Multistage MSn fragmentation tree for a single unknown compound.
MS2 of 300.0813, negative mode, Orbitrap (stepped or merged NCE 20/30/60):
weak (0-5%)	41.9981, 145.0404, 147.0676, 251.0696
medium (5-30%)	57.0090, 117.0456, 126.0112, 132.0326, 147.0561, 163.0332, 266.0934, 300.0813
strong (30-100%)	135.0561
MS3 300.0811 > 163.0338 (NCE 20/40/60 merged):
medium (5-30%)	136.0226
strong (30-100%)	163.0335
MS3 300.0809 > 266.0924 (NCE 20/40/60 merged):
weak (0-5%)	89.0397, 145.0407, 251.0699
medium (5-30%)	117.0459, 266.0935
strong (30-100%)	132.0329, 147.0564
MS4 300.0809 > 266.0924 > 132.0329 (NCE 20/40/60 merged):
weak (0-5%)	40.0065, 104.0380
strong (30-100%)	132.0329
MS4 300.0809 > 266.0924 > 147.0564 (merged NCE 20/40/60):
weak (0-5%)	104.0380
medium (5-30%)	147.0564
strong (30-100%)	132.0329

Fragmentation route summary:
C15H14N3O2S- -(C7H7NO2)-> C8H7N2S-
C15H14N3O2S- -(H2S)-> C15H12N3O2-
1. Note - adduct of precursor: [M-H]-
2. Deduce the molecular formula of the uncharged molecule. C15H15N3O2S
3. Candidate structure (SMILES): COc1ccccc1NC(=S)NNC(=O)c1ccccc1
